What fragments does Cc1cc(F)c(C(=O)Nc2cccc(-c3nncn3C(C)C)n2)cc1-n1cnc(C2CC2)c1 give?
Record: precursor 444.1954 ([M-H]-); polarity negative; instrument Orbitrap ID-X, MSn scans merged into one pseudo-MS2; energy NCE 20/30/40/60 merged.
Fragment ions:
{(215.0984, 1.00),(444.1930, 0.74),(195.0922, 0.69),(107.0613, 0.21),(228.0884, 0.14),(186.0418, 0.10),(134.0411, 0.08),(80.0504, 0.07)}
